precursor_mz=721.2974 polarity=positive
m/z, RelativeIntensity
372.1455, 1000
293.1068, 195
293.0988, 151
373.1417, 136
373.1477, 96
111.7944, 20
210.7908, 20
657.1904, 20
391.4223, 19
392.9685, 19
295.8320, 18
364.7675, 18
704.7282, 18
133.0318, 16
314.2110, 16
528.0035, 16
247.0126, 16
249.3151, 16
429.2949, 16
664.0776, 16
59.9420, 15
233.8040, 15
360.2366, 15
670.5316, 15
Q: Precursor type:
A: [2M+Na]+
Q: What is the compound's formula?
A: C19H19N5O2
Q: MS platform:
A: Bruker timsTOF Pro 2
Q: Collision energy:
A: 60 eV
Q: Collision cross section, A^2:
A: 208.7
